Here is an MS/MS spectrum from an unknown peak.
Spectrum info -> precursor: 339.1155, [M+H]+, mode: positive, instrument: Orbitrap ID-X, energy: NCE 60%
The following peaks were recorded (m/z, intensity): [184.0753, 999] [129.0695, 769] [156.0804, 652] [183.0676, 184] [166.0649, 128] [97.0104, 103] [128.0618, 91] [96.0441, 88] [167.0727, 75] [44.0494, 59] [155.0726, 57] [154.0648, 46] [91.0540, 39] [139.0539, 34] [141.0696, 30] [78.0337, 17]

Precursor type [M+H]+; M(neutral) = 339.1155 - 1.0073 = 338.1082 Da.
Tolerance 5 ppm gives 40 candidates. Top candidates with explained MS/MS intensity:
C14H19ClN6S +0.5 ppm, 97%
C9H16F2N8O2S -0.8 ppm, 100%
C19H18N2O2S -2.0 ppm, 100%
C10H20FN6O2PS -2.3 ppm, 100%
C12H15FN8OS +2.6 ppm, 100%
Result: C19H18N2O2S (-2.0 ppm, RDBE 12). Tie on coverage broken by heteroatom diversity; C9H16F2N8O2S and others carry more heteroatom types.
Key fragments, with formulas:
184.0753 C12H10NO+, loss of C7H9NOS
183.0676 C12H9NO+, loss of C7H10NOS
166.0649 C12H8N+, loss of C7H11NO2S
156.0804 C11H10N+, loss of C8H9NO2S
97.0104 C5H5S+, loss of C14H14N2O2
Fragments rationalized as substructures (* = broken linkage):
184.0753 *Cc1cccnc1Oc1ccccc1
183.0676 *Cc1cccnc1Oc1ccccc1
97.0104 *Cc1cccs1
Record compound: N-METHYL-N-[(2-PHENOXYPYRIDIN-3-YL)METHYL]-2-(THIOPHEN-2-YL)ACETAMIDE [C19H18N2O2S] CN(Cc1cccnc1Oc1ccccc1)C(=O)Cc1cccs1
